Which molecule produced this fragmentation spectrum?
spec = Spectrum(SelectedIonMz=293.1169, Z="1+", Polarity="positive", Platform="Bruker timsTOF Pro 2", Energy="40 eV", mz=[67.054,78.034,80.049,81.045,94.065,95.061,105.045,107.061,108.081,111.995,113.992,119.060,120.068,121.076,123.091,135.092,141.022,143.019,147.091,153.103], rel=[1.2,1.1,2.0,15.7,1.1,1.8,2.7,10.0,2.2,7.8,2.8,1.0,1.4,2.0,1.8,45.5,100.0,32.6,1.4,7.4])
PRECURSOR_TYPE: [M+H]+. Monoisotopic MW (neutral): 292.1091. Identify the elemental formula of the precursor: C14H18ClN4O+. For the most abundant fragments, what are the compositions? 153.103 C8H13N2O+, 141.022 C6H6ClN2+, 135.092 C8H11N2+, 111.995 C5H3ClN+, 107.061 C6H7N2+, 81.045 C4H5N2+. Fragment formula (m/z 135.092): C8H11N2+. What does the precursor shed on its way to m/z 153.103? C6H5ClN2. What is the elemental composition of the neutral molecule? C14H17ClN4O. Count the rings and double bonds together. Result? 8. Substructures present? aniline nitrogen, pyridine, pyrazole, aryl chloride. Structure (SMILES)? Clc1cccnc1NCC1CCCOC1c1ccn[nH]1. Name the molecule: 3-chloro-N-{[(2R,3S)-2-(1H-pyrazol-5-yl)oxan-3-yl]methyl}pyridin-2-amine.
